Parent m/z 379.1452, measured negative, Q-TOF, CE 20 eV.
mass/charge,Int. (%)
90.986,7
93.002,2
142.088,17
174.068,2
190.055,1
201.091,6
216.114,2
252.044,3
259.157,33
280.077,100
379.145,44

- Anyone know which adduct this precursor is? [M-H]-
- Which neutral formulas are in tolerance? C17H24N4O4S (+1.7 ppm), C16H27Cl2FN4O (-5.6 ppm), C16H23F3N2O5 (-9.0 ppm), C12H22ClFN8O3 (+9.8 ppm); 103 CHNOPSFCl formulas within 10 ppm
- Elemental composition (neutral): C17H24N4O4S
- Peak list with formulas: 280.077 C12H14N3O3S-; 252.044 C10H10N3O3S-; 90.986 C2H3O2S-
- What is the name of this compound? N-tert-butyl-2-{[5-(4-methoxyphenyl)-4-methyl-4H-1,2,4-triazol-3-yl]sulfonyl}propanamide
- Best-matching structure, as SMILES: COc1ccc(-c2nnc(S(=O)(=O)C(C)C(=O)NC(C)(C)C)n2C)cc1
